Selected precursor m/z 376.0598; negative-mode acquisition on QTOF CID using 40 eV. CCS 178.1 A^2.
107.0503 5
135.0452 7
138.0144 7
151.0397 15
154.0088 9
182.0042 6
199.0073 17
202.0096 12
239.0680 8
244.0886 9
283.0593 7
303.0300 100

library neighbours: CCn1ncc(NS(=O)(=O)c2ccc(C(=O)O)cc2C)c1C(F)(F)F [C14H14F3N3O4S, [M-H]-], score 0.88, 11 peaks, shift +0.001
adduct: [M-H]-
formula: C14H14F3N3O4S
fragments: 202.0096 C6H5FN3O2S-, 199.0073 C8H7O4S-, 135.0452 C8H7O2-
smiles: CCn1ncc(NS(=O)(=O)c2ccc(C(=O)O)c(C)c2)c1C(F)(F)F
